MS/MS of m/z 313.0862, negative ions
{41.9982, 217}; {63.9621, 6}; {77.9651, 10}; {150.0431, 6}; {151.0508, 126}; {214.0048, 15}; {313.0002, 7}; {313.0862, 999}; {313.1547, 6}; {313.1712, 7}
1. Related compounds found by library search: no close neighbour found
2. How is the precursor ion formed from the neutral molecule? [M-H]-
3. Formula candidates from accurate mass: C13H18N2O5S (-0.5 ppm), C21H14O3 (-2.6 ppm), C14H19O6P (+4.9 ppm), C8H13F3N6O4 (-5.0 ppm); 29 CHNOPSFCl formulas within 5 ppm
4. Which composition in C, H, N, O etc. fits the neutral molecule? C13H18N2O5S
5. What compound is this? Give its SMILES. Cn1cc(C(=O)NS(=O)(=O)CC2CCCCO2)ccc1=O
6. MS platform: Orbitrap ID-X
7. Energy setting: stepped or merged NCE 20/45/60
